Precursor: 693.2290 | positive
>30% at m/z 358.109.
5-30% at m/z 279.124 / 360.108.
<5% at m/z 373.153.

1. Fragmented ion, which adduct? [2M+Na]+
2. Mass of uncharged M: 335.1191
3. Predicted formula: C17H21NO4S
4. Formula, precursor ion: C34H42N2NaO8S2+
5. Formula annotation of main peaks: 358.109 C17H21NNaO4S+
6. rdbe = 8
7. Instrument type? Bruker timsTOF Pro 2
8. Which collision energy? 40 eV
9. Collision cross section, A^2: 258.1
